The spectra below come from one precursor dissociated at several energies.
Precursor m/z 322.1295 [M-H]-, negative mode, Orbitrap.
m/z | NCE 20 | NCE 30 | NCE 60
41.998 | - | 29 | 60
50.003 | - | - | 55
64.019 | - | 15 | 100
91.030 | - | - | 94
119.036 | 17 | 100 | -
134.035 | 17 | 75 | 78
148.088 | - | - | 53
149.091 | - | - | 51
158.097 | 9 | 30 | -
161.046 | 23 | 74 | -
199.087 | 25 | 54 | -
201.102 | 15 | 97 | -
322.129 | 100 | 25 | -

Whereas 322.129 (C17H16N5O2-) is the most intense fragment under gentle conditions, 64.019 (C4H2N-) prevails under harsh ones.
What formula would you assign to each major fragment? 161.046 C7H5N4O-; 158.097 C11H12N-; 119.036 C5H3N4-; 64.019 C4H2N-; 50.003 C3N-; 41.998 CNO-
Neutral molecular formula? C17H17N5O2
Library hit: N-[(3,4-DIMETHYLPHENYL)METHYL]-2-[5-(PYRAZIN-2-YL)-1,3,4-OXADIAZOL-2-YL]ACETAMIDE
Give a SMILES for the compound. Cc1ccc(CNC(=O)Cc2nnc(-c3cnccn3)o2)cc1C
